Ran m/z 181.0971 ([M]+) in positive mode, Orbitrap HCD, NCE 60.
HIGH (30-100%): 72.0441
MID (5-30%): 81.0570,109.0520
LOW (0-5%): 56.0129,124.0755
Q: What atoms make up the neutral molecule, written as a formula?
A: C9H13N2O2+
Q: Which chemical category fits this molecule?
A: Organoheterocyclic compounds > Pyridines and derivatives > Methylpyridines
Q: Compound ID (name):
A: pyridostigmine
Q: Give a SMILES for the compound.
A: CN(C)C(=O)Oc1ccc[n+](C)c1
